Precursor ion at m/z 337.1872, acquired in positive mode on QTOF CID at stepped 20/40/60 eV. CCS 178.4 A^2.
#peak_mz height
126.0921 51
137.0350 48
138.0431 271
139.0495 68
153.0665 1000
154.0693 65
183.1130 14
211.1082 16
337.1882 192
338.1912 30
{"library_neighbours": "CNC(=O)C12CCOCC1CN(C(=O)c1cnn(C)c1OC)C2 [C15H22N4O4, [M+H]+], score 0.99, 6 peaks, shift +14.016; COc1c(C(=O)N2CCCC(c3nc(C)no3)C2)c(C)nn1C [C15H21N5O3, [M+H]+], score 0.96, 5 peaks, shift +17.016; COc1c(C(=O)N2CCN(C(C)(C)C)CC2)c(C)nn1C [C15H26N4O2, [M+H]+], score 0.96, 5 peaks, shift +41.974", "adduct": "[M+H]+", "neutral_mass": "336.1798", "candidate_formulas": "C16H24N4O4 (+0.5 ppm), C18H31Cl2F (+3.7 ppm), C16H27ClF2N2O (+5.7 ppm), C12H28N6OS2 (+9.9 ppm); 29 CHNOPSFCl formulas within 10 ppm", "formula": "C16H24N4O4", "fragments": "153.0665 C7H9N2O2+; 138.0431 C6H6N2O2+; 137.0350 C6H5N2O2+; 126.0921 C7H12NO+", "smiles": "CNC(=O)C12CCOCC1CN(C(=O)c1c(C)nn(C)c1OC)C2"}
